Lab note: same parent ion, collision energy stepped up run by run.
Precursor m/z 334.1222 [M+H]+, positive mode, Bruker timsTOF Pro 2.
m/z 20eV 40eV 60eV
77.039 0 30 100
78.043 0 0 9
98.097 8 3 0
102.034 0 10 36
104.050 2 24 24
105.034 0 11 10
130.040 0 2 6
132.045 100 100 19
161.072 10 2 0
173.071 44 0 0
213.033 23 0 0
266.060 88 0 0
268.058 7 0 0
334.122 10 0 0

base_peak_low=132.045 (C8H6NO+); base_peak_high=77.039 (C6H5+)
Fragments	266.060 C11H12N3O3S+; 213.033 C8H9N2O3S+; 132.045 C8H6NO+; 104.050 C7H6N+; 102.034 C7H4N+; 77.039 C6H5+
Formula	C16H19N3O3S
Smiles	N#CCCN(CC1CCC1)S(=O)(=O)Cc1noc2ccccc12
